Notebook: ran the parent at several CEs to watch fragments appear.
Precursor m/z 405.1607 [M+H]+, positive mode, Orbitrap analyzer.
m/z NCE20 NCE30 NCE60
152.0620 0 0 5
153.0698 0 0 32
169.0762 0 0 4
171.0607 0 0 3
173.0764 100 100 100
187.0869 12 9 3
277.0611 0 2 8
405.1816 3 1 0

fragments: 187.0869 C11H11N2O+, 173.0764 C12H10F+, 153.0698 C12H9+
formula: C24H21FN2O3
class: Benzenoids > Naphthalenes
smiles: CC(C(=O)Nc1cc(C#N)ccc1CCCC(=O)O)c1ccc(F)c2ccccc12
name: ONO-AE3-208
